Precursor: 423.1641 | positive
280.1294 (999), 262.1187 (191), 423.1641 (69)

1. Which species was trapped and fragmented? [M+H]+
2. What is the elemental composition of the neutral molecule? C20H21F3N4O3
3. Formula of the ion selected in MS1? C20H22F3N4O3+
4. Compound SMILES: C1CC1c1cc(C(=O)N2CCOCC2)nn1CC(=O)Nc1cccc(C(F)(F)F)c1
5. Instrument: Orbitrap ID-X
6. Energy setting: 20% (normalized)
